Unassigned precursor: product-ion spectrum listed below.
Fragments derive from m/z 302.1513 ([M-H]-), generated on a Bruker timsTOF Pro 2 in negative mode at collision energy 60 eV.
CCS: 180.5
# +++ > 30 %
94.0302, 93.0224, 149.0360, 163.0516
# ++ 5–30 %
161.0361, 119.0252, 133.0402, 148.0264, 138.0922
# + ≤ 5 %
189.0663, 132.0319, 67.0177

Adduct [M-H]- -> M = 302.1513 + 1.0073 = 303.1586 Da
With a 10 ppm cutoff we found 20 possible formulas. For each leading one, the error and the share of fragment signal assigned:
C16H21N3O3 +0.9 ppm, 100%
C9H21N9OS -1.3 ppm, 97%
C11H22ClN7O +3.8 ppm, 90%
C12H17N9O +9.8 ppm, 100%
Same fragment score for C16H21N3O3 and C12H17N9O; reported formula C16H21N3O3 (error +0.9 ppm, RDBE 8).
Formulas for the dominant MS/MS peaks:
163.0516 C8H7N2O2-, loss of C8H13NO
161.0361 C8H5N2O2-, loss of C8H15NO
149.0360 C7H5N2O2-, loss of C9H15NO
148.0264 C7H4N2O2-, loss of C9H16NO
138.0922 C8H12NO-, loss of C8H8N2O2
133.0402 C7H5N2O-, loss of C9H15NO2
119.0252 C6H3N2O-, loss of C10H17NO2
94.0302 C5H4NO-, loss of C11H16N2O2
93.0224 C5H3NO-, loss of C11H17N2O2
We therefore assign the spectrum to CC1(C)CN(C(=O)C2CC2)CCN1C(=O)c1cncc(O)c1, a compound of formula C16H21N3O3.
Positional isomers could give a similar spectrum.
